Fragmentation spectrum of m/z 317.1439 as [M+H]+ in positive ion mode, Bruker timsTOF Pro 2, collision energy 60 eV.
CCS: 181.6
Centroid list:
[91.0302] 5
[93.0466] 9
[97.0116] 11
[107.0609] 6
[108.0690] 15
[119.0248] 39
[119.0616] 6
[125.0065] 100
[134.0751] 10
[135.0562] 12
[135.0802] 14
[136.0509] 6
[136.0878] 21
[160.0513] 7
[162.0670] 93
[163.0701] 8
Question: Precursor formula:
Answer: C16H21N4OS+
Question: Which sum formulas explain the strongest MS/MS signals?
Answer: 162.0670 C8H8N3O+; 160.0513 C8H6N3O+; 136.0878 C7H10N3+; 125.0065 C6H5OS+; 119.0616 C7H7N2+; 119.0248 C6H3N2O+; 108.0690 C6H8N2+; 97.0116 C5H5S+
Question: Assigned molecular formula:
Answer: C16H20N4OS
Question: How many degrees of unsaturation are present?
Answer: 9
Question: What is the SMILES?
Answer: Cc1ccsc1C(=O)Nc1ccc(N2CCN(C)CC2)nc1
